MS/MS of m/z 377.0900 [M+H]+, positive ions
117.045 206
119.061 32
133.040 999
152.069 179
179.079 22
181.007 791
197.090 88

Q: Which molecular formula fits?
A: C14H15F3N4O3S
Q: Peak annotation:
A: 197.090 C7H12F3N2O+, 152.069 C6H9F3N+, 119.061 C7H7N2+, 117.045 C7H5N2+
Q: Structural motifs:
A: lactam; sulfonamide; pyridine; trifluoromethyl
Q: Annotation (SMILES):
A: O=C1C(NS(=O)(=O)c2c[nH]c3ncccc23)CCCN1CC(F)(F)F
Q: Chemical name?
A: N-[2-oxo-1-(2,2,2-trifluoroethyl)piperidin-3-yl]-1H-pyrrolo[2,3-b]pyridine-3-sulfonamide
Q: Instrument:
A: Bruker timsTOF Pro 2
Q: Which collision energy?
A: 40 eV
Q: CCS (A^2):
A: 178.9
